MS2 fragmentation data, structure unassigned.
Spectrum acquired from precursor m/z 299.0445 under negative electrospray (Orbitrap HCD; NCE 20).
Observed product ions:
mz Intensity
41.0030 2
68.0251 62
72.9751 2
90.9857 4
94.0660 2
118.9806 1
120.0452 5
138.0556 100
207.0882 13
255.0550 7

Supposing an [M-H]- ion, M works out to 299.0445 + 1.0073 = 300.0518 Da.
Tolerance 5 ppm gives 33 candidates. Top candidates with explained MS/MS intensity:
C12H9N6O2P -2.3 ppm, 90%
C8H14F2N4O2S2 -2.8 ppm, 94%
C10H12N4O5S -3.5 ppm, 100%
C10H9FN4O6 +3.9 ppm, 87%
C8H11F3N4O3S +4.6 ppm, 90%
m/z 207.0882 cannot arise from C8H14F2N4O2S2, but from C10H12N4O5S it is readily C9H11N4O2-.
Top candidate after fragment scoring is C10H12N4O5S at -3.5 ppm with RDBE 7.
Consistent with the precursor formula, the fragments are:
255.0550 C9H11N4O3S-, loss of carbon dioxide (CO2)
207.0882 C9H11N4O2-, loss of CO3S
138.0556 C7H8NO2-, loss of C3H3N3O3S
120.0452 C7H6NO-, loss of C3H5N3O4S
90.9857 C2H3O2S-, loss of C8H8N4O3
68.0251 C2H2N3-, loss of C8H9NO5S
Interpreted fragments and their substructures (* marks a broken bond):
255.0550 *C1N2C(=O)CC2S(=O)(=O)C1(C)Cn1ccnn1
68.0251 *n1ccnn1
Identity: Tazobactam, C10H12N4O5S, structure n1(CC2(C)C(C(=O)O)N3C(=O)CC3S2(=O)=O)ccnn1.
Stereo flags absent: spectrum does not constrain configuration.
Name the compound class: Carboxylic acids and derivatives / Amino acids, peptides, and analogues
